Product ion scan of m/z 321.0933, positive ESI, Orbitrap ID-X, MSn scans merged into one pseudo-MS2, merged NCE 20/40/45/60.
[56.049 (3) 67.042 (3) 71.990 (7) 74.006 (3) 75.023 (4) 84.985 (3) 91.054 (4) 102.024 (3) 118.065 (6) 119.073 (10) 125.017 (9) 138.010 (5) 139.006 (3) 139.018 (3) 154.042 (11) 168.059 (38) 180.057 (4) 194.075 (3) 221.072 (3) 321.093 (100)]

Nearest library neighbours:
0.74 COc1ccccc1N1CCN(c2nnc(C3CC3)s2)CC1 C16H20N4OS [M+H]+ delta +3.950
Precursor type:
[M+H]+
Formula:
C15H17ClN4S
Annotated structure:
Clc1cccc(N2CCN(c3nnc(C4CC4)s3)CC2)c1
